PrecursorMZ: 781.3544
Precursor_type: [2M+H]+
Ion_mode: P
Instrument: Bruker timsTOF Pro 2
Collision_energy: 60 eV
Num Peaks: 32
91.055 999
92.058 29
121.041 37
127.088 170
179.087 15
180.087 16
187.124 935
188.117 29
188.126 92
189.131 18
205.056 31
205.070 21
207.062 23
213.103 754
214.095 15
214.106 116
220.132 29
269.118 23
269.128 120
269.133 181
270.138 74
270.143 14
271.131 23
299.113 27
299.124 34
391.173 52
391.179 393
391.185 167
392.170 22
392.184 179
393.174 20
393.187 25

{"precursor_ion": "C38H53N8O6S2+", "diagnostic_ions": "91.055 = benzyl/tropylium", "formula": "C19H26N4O3S", "groups": "amide; sulfonamide; benzene ring; pyrrolidine; pyrazole", "smiles": "O=S(C)(=O)N1CCCC1CNC(=O)c1cnn(Cc2ccccc2)c1CC"}
